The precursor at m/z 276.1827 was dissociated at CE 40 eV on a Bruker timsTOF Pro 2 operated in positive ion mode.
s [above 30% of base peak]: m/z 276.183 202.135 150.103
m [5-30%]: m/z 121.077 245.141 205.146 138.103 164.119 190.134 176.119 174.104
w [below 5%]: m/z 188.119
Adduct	[M+H]+
Formula	C14H21N5O
Smiles	c1(N2CCC3C(C2)NC(=O)N3C)cc(CC)nc(C)n1
